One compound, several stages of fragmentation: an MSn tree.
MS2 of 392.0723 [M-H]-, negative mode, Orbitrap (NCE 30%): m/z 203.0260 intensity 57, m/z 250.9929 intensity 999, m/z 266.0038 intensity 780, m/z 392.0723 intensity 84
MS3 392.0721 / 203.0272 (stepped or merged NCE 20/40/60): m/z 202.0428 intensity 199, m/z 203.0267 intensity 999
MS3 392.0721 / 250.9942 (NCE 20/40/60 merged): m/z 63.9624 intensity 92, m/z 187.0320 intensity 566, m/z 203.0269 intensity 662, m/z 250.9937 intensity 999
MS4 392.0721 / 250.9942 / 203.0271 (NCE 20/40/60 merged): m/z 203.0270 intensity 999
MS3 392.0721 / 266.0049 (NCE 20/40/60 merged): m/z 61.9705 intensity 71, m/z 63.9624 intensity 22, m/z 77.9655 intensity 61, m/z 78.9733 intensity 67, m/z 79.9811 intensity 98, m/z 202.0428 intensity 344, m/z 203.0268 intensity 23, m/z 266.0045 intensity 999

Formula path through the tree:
C19H19ClNO4S-, minus C7H11NO2 gives C12H8ClO2S-, minus OS gives C12H8ClO-
C19H19ClNO4S-, minus C7H10O2 gives C12H9ClNO2S-
1. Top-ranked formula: C19H20ClNO4S
2. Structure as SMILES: O=C(O)C1(NS(=O)(=O)c2ccc(-c3ccc(Cl)cc3)cc2)CCCCC1
